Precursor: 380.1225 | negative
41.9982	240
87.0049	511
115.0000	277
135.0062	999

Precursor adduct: [M-H]-. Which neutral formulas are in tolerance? C18H18F3N3O3 (-0.7 ppm), C16H23N5O2S2 (+1.2 ppm), C14H27Cl2F2NO4 (+3.3 ppm), C15H28ClN3O2S2 (-3.6 ppm), C13H21F2N5O4S (+4.1 ppm); 62 CHNOPSFCl formulas within 5 ppm. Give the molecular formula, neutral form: C18H18F3N3O3. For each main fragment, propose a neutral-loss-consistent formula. 135.0062 C5H2F3O-; 115.0000 C5HF2O-; 87.0049 C4HF2-. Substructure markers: 41.9982 = cyanate. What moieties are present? amide; urea; benzene ring; piperazine; furan; trifluoromethyl. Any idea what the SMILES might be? Cc1ccc(NC(=O)N2CCN(C(=O)c3ccoc3C(F)(F)F)CC2)cc1. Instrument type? Orbitrap ID-X. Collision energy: NCE 60%.
